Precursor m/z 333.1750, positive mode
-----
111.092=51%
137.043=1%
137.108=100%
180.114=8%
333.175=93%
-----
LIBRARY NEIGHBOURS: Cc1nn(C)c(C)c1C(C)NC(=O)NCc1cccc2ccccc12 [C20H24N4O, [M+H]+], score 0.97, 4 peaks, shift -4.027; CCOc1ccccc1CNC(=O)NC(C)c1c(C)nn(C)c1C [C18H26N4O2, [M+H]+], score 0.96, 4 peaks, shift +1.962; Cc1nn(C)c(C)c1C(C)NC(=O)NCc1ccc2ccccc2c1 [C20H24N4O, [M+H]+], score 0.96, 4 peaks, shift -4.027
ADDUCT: [M+H]+
FORMULA: C17H24N4OS
SMILES: S(C)c1ccc(CNC(=O)NC(C)c2c(C)nn(C)c2C)cc1
INSTRUMENT: Bruker timsTOF Pro 2
COLLISION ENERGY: 20 eV
CCS: 172.4
